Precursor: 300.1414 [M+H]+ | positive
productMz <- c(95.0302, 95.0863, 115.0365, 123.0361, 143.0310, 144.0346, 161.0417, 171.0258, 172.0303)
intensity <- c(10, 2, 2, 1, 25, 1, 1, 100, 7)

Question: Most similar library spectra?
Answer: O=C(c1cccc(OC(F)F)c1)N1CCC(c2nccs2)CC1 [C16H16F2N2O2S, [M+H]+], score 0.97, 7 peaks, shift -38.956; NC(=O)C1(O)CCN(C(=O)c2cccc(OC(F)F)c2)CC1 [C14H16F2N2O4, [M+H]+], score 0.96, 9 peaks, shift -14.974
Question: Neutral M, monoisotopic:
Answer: 299.1333
Question: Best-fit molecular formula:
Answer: C15H19F2NO3
Question: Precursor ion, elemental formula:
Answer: C15H20F2NO3+
Question: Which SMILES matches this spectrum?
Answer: CC1CC(CO)CCN1C(=O)c1cccc(OC(F)F)c1
Question: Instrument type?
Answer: Bruker timsTOF Pro 2
Question: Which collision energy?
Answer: 40 eV
Question: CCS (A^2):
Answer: 166.8
